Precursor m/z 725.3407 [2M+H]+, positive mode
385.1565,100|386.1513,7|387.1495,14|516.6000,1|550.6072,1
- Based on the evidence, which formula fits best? C19H26N2O3S
- Instrument: Bruker timsTOF Pro 2
- CE: 60 eV
- CCS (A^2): 257.7
